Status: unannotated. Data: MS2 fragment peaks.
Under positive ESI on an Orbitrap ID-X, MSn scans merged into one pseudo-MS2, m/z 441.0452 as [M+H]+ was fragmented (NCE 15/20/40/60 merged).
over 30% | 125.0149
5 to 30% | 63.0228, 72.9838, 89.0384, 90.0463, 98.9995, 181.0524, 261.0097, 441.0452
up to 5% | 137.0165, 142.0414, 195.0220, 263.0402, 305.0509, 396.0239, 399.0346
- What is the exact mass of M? 440.0380
- Neutral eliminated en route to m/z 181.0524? C8H8N2O4S2
- Which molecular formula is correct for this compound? C17H17ClN4O4S2
- Rings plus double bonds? 11
- Inferred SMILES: c1(S(=O)(=O)NCC(=O)NCc2ccccc2Cl)cc(-c2noc(C)n2)sc1C
- What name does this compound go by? N-[(2-CHLOROPHENYL)METHYL]-2-[2-METHYL-5-(5-METHYL-1,2,4-OXADIAZOL-3-YL)THIOPHENE-3-SULFONAMIDO]ACETAMIDE
